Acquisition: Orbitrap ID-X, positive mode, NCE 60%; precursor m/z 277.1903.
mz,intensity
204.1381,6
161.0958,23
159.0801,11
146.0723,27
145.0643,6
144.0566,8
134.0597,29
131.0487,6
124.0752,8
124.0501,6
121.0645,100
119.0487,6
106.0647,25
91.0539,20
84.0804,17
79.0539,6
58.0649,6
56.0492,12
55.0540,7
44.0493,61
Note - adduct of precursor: [M+H]+
Formula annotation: C16H24N2O2
What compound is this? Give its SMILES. COc1ccc(C2C(CNC(C)=O)CCCN2C)cc1
